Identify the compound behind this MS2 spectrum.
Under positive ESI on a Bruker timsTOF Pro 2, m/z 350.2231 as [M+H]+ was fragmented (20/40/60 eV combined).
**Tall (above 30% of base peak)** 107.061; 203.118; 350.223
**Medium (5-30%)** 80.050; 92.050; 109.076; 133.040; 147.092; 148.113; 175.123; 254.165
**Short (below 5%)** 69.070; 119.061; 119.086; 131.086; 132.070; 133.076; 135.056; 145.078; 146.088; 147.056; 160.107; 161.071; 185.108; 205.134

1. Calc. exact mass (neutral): 349.2154
2. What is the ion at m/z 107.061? C6H7N2+
3. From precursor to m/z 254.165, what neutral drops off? C6H8O
4. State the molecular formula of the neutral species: C22H27N3O
5. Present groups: amide; tertiary amine; benzene ring; pyridine
6. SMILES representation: CC(C(=O)Nc1ncccc1CN1CCc2ccccc2CC1)C1CC1
7. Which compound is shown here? 2-cyclopropyl-N-{3-[(2,3,4,5-tetrahydro-1H-3-benzazepin-3-yl)methyl]pyridin-2-yl}propanamide
